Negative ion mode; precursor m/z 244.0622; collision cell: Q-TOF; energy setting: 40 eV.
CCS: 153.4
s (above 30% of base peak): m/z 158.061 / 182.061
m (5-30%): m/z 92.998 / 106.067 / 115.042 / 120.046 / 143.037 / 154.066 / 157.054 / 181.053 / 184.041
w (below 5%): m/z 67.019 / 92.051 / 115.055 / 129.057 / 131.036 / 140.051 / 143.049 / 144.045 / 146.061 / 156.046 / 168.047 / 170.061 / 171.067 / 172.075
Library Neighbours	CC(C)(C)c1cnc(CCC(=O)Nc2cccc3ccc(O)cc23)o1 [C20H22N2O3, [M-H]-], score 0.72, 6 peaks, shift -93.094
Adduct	[M-H]-
Formula	C13H11NO4
Smiles	CN(C(=O)c1ccco1)c1ccccc1C(=O)O
